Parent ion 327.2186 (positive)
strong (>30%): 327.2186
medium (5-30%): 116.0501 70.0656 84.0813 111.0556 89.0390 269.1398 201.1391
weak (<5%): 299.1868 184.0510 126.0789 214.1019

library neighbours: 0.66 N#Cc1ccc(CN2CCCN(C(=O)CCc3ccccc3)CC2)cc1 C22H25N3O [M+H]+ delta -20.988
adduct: [M+H]+
formula: C19H26N4O
fragments: 116.0501 C8H6N+; 84.0813 C5H10N+; 70.0656 C4H8N+
diagnostic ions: 84.0813 = tetrahydropyridinium (piperidine type)
smiles: CN(C)C1(c2nc(-c3cccc(CN4CCCCC4)c3)no2)CC1
instrument: Bruker timsTOF Pro 2
collision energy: 20/40/60 eV combined
ccs: 192.7
